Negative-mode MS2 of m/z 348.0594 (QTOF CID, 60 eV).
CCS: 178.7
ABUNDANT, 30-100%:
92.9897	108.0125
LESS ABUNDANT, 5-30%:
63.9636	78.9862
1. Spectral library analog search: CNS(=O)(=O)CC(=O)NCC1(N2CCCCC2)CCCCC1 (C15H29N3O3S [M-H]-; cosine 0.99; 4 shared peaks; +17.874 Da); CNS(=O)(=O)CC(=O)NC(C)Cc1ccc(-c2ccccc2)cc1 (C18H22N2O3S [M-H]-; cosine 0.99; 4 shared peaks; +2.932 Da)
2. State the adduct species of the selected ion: [M-H]-
3. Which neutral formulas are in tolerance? C11H11ClF3N7O (+0.3 ppm), C15H21Cl2NO2S (-0.9 ppm), C13H17ClFN3O3S (+1.0 ppm); 106 CHNOPSFCl formulas within 10 ppm
4. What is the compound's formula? C13H17ClFN3O3S
5. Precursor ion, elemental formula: C13H16ClFN3O3S-
6. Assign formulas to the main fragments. 108.0125 C2H6NO2S-, 78.9862 CH3O2S-, 63.9636 O2S-
7. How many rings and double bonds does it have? 6
8. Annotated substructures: amide; aniline nitrogen; sulfonamide; benzene ring; pyrrolidine; aryl fluoride; aryl chloride
9. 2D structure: CNS(=O)(=O)CC(=O)NC1CCN(c2ccc(F)c(Cl)c2)C1
